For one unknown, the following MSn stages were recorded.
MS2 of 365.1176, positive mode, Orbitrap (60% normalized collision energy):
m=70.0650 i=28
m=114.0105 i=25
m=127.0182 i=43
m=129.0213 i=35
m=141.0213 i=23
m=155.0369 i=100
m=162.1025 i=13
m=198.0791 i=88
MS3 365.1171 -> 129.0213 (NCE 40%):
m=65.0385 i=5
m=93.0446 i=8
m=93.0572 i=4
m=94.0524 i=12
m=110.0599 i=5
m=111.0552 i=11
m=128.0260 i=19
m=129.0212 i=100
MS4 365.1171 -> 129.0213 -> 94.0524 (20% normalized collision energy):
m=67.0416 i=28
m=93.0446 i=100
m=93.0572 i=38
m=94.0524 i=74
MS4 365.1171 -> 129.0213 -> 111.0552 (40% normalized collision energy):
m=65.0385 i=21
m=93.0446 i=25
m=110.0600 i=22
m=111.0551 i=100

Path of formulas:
C17H19ClFN4O2+ -(C12H13FN2O2)-> C5H6ClN2+ -(Cl)-> C5H6N2+
- which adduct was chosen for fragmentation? [M+H]+
- Top-ranked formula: C17H18ClFN4O2
- Inferred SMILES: COc1ccc(NC(=O)N2CCN(c3ccncc3Cl)CC2)cc1F
